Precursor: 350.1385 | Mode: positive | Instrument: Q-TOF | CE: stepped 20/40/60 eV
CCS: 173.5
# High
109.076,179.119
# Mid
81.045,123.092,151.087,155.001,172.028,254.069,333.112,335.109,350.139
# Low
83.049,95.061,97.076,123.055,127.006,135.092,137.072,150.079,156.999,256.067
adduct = [M+H]+
neutral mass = 349.1306
precursor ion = C16H21ClN5O2+
fragments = 179.119 C10H15N2O+; 151.087 C8H11N2O+; 109.076 C6H9N2+
formula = C16H20ClN5O2
rdbe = 9
groups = amide; aniline nitrogen; pyridine; pyrazole; aryl chloride
smiles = CCn1cc(C2OCCCC2Nc2ncc(C(N)=O)cc2Cl)cn1
name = 5-chloro-6-{[(2R,3S)-2-(1-ethyl-1H-pyrazol-4-yl)oxan-3-yl]amino}pyridine-3-carboxamide
